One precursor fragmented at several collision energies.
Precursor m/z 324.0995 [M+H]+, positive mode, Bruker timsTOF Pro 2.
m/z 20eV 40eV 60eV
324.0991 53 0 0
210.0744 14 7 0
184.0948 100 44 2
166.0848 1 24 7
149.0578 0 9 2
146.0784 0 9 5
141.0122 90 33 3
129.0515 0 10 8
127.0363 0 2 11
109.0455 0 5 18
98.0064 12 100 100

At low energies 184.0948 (C7H13F3NO+) dominates the spectrum; 98.0064 (C4H4NS+) does so at high energies.
Fragments	184.0948 C7H13F3NO+, 166.0848 C7H11F3N+, 141.0122 C5H5N2OS+, 129.0515 C7H7F2+, 127.0363 C4H6F3O+, 109.0455 C4H7F2O+, 98.0064 C4H4NS+
Formula	C12H16F3N3O2S
Smiles	O=C(NCc1nccs1)N1CCCC(O)(C(F)(F)F)CC1
Name	4-hydroxy-N-[(1,3-thiazol-2-yl)methyl]-4-(trifluoromethyl)azepane-1-carboxamide
